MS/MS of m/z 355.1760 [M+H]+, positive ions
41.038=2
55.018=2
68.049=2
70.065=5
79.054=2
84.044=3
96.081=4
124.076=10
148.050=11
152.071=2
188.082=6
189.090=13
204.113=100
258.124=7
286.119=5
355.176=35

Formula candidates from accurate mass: C17H24F2N4S (-0.7 ppm), C19H22N4O3 (-1.3 ppm), C12H19FN10O2 (+3.0 ppm); 28 CHNOPSFCl formulas within 5 ppm. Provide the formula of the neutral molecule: C19H22N4O3. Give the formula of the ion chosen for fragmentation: C19H23N4O3+. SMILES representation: CC1CCCc2cc(-c3noc(C4CC(=O)N(C5CC5)C4)n3)c(=O)[nH]c21. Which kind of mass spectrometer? Orbitrap ID-X. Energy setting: merged NCE 20/30/60.
